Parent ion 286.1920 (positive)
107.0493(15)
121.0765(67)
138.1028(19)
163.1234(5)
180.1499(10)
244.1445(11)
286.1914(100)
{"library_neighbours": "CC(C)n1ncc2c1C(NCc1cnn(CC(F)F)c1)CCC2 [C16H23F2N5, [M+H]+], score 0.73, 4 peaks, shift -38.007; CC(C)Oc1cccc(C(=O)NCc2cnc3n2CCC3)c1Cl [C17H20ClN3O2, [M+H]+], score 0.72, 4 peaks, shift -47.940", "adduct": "[M+H]+", "formula": "C17H23N3O", "fragments": "244.1445 C14H18N3O+; 180.1499 C10H18N3+; 163.1234 C10H15N2+; 138.1028 C7H12N3+; 121.0765 C7H9N2+; 107.0493 C7H7O+", "neutral_losses": "C3H6 (propene) to 244.1445", "smiles": "CC(C)n1ncc2c1C(NCc1ccc(O)cc1)CCC2", "instrument": "Bruker timsTOF Pro 2", "collision_energy": "20 eV", "ccs": "167.1"}
